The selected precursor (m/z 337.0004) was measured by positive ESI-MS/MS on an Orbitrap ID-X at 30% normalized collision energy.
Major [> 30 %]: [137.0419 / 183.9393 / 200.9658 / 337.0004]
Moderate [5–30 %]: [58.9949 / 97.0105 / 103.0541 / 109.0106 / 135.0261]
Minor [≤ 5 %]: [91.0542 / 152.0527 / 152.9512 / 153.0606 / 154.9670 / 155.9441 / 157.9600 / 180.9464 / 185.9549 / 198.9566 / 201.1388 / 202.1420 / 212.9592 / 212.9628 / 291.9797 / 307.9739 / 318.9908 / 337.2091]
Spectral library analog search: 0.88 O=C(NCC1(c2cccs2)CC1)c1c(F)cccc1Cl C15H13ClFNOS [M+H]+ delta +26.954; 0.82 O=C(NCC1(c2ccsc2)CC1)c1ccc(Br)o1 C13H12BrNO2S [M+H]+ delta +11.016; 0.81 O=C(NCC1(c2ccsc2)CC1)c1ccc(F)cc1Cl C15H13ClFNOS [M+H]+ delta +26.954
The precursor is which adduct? [M+H]+
Neutral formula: C14H13BrN2OS
List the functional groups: amide; pyridine; thiophene; aryl bromide
Which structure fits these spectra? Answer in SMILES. O=C(NCC1(c2ccsc2)CC1)c1cncc(Br)c1
